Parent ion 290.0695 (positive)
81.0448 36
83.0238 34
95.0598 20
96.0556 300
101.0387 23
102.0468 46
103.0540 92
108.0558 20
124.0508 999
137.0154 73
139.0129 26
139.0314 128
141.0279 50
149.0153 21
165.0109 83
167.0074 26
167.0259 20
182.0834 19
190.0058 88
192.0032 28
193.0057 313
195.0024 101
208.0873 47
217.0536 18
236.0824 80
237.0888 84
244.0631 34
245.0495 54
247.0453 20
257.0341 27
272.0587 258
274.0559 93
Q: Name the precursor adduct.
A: [M+H]+
Q: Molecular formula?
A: C14H12ClN3O2
Q: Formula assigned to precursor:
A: C14H13ClN3O2+
Q: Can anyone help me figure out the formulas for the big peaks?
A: 193.0057 C10H6ClO2+; 124.0508 C5H6N3O+; 96.0556 C4H6N3+
Q: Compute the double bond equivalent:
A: 10
Q: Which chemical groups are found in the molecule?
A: amide; benzene ring; furan; pyrazole; aryl chloride
Q: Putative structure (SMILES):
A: Cc1c(C(=O)Nc2ccn(C)n2)oc2ccc(Cl)cc12
Q: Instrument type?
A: Bruker timsTOF Pro 2
Q: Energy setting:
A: 40 eV
Q: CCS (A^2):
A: 167.0
